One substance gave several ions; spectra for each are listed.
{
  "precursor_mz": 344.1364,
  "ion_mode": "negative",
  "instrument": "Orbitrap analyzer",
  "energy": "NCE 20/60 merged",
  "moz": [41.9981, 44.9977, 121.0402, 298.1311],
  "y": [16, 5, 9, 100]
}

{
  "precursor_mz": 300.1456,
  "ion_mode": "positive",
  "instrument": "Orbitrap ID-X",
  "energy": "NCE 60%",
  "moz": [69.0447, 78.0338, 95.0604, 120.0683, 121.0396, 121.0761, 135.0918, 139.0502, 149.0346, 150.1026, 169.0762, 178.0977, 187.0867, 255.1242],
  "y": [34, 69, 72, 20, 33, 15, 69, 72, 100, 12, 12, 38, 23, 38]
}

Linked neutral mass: 299.1382 from 344.1364 as [M+HCOO]-, 299.1383 from 300.1456 as [M+H]+
What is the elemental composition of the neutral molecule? C15H17N5O2
Which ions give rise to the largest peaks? from the [M+H]+ precursor, 178.0977 C9H12N3O+, 149.0346 C7H5N2O2+, 135.0918 C8H11N2+, 95.0604 C5H7N2+, 78.0338 C5H4N+
Known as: 5-[3-(1H-imidazol-2-yl)piperidine-1-carbonyl]pyridine-2-carboxamide
Canonical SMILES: NC(=O)c1ccc(C(=O)N2CCCC(c3ncc[nH]3)C2)cn1
